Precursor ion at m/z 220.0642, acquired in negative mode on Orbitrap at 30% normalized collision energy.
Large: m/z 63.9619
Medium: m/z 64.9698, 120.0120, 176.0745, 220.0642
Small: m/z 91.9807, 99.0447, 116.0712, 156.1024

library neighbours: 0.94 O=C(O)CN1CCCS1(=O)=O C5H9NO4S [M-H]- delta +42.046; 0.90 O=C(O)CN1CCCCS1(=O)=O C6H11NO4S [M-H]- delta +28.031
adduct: [M-H]-
formula: C8H15NO4S
smiles: OC(=O)C(C(C)C)N1CCCS1(=O)=O
